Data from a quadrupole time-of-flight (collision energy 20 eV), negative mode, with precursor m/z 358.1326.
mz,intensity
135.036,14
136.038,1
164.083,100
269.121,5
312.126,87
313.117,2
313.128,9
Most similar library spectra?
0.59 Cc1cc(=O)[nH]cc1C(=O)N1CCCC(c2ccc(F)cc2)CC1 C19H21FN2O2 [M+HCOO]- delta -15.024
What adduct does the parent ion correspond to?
[M+HCOO]-
Uncharged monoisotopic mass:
313.1339
Assigned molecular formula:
C16H16FN5O
Any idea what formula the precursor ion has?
C17H17FN5O3-
What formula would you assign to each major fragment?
312.126 C16H15FN5O-, 269.121 C15H14FN4-, 164.083 C8H10N3O-, 135.036 C7H4FN2-
Suggested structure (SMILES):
Cn1cc(C2CN(c3cccc(F)c3C#N)CC2C(N)=O)cn1
